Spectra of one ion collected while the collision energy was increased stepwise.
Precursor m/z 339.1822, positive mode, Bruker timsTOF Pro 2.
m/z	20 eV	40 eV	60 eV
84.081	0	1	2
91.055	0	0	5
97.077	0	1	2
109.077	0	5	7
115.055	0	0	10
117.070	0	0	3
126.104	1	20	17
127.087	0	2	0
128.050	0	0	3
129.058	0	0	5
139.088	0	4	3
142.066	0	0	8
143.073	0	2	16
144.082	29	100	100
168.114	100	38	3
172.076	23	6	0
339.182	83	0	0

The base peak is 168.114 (C8H14N3O+) when the collision energy is low and 144.082 (C10H10N+) when it is high.
Determine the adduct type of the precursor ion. [M+H]+
Determine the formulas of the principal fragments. 172.076 C11H10NO+, 168.114 C8H14N3O+, 144.082 C10H10N+, 143.073 C10H9N+, 126.104 C6H12N3+
Formula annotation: C19H22N4O2
SMILES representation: Cc1ccc2c(CC(=O)N3CCCC(c4noc(C)n4)C3)c[nH]c2c1
